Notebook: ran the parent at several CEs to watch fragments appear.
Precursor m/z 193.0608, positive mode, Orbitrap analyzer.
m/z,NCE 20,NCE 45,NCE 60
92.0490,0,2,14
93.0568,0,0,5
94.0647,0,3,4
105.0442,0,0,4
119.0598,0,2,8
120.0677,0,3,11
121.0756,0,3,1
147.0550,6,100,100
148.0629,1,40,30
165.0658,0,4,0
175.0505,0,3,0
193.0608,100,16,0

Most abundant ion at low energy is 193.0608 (C9H9N2O3+); at high energy it is 147.0550 (C8H7N2O+).
By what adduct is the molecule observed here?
[M+H]+
Fragment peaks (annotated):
148.0629 C8H8N2O+; 147.0550 C8H7N2O+; 120.0677 C7H8N2+
Which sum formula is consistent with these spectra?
C9H8N2O3
Can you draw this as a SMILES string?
c1c(CC(=O)O)ccc2[nH]c(=O)[nH]c12
